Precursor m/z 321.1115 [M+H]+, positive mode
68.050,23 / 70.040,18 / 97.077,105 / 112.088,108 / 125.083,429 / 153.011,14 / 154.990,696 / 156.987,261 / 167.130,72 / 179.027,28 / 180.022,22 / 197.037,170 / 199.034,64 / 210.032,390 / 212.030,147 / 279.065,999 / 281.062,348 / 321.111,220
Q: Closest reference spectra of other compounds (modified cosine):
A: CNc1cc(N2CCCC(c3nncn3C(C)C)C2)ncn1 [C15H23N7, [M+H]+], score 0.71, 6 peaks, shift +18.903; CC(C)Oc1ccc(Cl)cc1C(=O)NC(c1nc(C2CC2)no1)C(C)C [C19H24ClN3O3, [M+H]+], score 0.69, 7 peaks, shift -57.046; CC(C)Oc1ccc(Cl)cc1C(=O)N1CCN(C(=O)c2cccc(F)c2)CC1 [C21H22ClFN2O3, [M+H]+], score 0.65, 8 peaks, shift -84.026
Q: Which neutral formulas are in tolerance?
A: C15H17ClN4O2 (+0.7 ppm), C18H18F2OS (-1.3 ppm), C13H16N6O2S (-4.1 ppm), C14H22FO3PS (+9.7 ppm); 72 CHNOPSFCl formulas within 10 ppm
Q: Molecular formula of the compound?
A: C15H17ClN4O2
Q: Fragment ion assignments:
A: 279.065 C12H12ClN4O2+; 154.990 C7H4ClO2+; 125.083 C5H9N4+
Q: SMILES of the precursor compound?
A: CC(C)Oc1ccc(Cl)cc1C(=O)N1CC(n2ccnn2)C1
Q: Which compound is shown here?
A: 1-{1-[5-chloro-2-(propan-2-yloxy)benzoyl]azetidin-3-yl}-1H-1,2,3-triazole
Q: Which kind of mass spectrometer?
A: Bruker timsTOF Pro 2
Q: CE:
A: 20 eV
Q: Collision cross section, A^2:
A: 172.3
